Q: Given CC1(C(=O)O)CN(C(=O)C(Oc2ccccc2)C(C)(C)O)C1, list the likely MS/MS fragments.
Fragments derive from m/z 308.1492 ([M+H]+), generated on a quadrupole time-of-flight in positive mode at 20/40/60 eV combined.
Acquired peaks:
BEGIN PEAKS
[290.139, 99] [C16H20NO4+]
[220.097, 25] [C12H14NO3+]
[196.097, 100] [C10H14NO3+]
[175.076, 56] [C11H11O2+]
[147.081, 23] [C10H11O+]
[142.051, 70] [C6H8NO3+]
[116.071, 20] [C5H10NO2+]
[110.061, 25] [C6H8NO+]
END PEAKS
CCS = 168.3
